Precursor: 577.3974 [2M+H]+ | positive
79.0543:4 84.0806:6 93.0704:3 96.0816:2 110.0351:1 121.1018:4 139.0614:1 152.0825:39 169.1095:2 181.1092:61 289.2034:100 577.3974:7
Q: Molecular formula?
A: C16H24N4O
Q: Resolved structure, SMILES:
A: N1(C(=O)c2nnn(C(C)C)c2C)CC(C2CC2)C1C1CC1
Q: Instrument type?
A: Bruker timsTOF Pro 2
Q: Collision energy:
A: stepped 20/40/60 eV
Q: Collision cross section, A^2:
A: 238.0
